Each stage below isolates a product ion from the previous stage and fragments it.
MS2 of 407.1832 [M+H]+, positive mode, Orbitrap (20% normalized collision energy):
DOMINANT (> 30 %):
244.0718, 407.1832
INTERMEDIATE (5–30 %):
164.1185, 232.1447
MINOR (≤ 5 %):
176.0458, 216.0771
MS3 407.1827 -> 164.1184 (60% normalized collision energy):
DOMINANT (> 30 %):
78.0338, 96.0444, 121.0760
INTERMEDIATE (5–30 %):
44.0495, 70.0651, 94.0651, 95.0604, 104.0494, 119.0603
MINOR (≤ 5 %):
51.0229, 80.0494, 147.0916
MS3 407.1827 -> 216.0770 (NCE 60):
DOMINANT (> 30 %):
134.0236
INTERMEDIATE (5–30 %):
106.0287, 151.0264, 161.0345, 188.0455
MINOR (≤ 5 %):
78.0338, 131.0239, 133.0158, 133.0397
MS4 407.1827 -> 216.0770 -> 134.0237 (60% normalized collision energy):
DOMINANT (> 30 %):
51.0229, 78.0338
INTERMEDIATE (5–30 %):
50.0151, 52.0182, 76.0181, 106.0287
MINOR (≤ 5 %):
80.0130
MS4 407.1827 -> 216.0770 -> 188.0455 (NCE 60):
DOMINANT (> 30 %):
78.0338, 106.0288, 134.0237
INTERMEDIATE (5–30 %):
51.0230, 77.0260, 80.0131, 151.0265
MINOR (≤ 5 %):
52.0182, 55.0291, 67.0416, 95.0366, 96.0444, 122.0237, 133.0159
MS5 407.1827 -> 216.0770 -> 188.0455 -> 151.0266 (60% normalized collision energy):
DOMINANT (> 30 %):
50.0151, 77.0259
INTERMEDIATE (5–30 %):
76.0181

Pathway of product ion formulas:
C21H23N6O3+ -(C12H9N3O3)-> C9H14N3+
C21H23N6O3+ -(C10H13N3O)-> C11H10N3O2+ -(C2H4)-> C9H6N3O2+
Question: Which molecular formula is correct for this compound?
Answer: C21H22N6O3
Question: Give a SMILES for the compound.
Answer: O=C(CCCn1ncn2c(cc3occc32)c1=O)N1CCN(c2ccccn2)CC1
Question: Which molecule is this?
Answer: 7-{4-OXO-4-[4-(2-PYRIDYL)PIPERAZINO]BUTYL}FURO[2',3':4,5]PYRROLO[1,2-D][1,2,4]TRIAZIN-8(7H)-ONE
